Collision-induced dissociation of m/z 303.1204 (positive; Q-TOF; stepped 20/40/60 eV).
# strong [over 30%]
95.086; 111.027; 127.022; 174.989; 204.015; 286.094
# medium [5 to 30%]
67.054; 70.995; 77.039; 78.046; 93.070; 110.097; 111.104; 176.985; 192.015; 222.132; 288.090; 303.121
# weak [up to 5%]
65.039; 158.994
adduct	[M+H]+
formula	C13H22N2O2S2
smiles	Cc1cc(S(=O)(=O)NCC2(N)CCCCC2)c(C)s1
